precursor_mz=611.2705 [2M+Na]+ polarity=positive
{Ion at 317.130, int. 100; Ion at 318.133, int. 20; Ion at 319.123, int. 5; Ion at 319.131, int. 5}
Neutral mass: 294.1402
Neutral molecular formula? C15H22N2O2S
Instrument: Bruker timsTOF Pro 2
Energy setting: 20 eV
CCS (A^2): 239.8
